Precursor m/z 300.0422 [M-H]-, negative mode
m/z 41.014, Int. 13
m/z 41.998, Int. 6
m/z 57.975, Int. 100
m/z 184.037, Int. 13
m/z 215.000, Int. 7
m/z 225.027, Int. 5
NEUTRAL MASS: 301.0497
FORMULA: C12H10F3N3OS
FRAGMENTS: 41.998 CNO-
RDBE: 8
SMILES: Cc1n[nH]c(SCc2cccc(C(F)(F)F)c2)nc1=O
INSTRUMENT: Orbitrap ID-X
COLLISION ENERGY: NCE 60%
